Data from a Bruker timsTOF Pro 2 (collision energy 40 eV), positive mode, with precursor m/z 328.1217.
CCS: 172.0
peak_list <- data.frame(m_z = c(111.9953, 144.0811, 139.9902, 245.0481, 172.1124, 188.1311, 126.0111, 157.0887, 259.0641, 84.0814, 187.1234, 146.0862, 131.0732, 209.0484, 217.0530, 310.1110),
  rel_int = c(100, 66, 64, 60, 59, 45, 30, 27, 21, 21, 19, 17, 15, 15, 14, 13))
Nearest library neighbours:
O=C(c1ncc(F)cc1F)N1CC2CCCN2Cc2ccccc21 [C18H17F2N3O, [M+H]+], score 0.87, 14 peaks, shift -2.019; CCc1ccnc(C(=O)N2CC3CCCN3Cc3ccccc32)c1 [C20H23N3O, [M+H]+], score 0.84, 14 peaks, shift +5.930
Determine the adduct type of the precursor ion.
[M+H]+
What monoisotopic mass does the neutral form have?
327.1138
Formula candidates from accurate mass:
C10H20Cl2FN7 (+0.9 ppm), C18H18ClN3O (+1.8 ppm), C16H14FN5O2 (+3.9 ppm), C11H20F2N3O4P (-4.7 ppm), C19H13N5O (+7.4 ppm); 48 CHNOPSFCl formulas within 10 ppm
Chemical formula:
C18H18ClN3O
What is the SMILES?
O=C(c1ccc(Cl)cn1)N1CC2CCCN2Cc2ccccc21
